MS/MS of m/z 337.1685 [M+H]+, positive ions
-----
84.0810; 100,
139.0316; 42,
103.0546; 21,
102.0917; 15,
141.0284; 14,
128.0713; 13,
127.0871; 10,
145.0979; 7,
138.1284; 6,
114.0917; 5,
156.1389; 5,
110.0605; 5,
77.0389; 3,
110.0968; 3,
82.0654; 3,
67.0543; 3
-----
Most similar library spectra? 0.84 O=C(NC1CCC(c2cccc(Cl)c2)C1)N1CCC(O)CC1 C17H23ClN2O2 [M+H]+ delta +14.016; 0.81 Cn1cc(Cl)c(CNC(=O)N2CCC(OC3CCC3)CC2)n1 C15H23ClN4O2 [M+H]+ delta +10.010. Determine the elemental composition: C18H25ClN2O2. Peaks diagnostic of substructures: 84.0810 = tetrahydropyridinium (piperidine type), 77.0389 = phenyl. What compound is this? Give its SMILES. C(OC1CCN(C(=O)NC(C)c2cccc(Cl)c2)CC1)C1CC1. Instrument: Bruker timsTOF Pro 2. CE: 40 eV. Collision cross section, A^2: 186.8.
